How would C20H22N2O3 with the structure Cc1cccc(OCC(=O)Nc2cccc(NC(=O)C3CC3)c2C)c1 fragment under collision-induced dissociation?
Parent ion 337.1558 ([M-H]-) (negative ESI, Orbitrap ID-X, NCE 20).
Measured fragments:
S > 30 %	337.1549 [C20H21N2O3-]	279.1492 [C18H19N2O-]
M 5–30 %	190.0863	229.0973 [C13H13N2O2-]	107.0497 [C7H7O-]
